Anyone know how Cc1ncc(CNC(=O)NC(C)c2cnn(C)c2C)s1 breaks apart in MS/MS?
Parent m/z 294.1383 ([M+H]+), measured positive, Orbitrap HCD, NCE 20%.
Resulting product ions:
123.092 (100) C7H11N2+ / 294.139 (39) C13H20N5OS+ / 97.076 (21) C5H9N2+ / 155.027 (16) C6H7N2OS+ / 198.070 (11) C8H12N3OS+ / 166.098 (4) C8H12N3O+ / 172.054 (3) C6H10N3OS+ / 140.118 (2) C7H14N3+
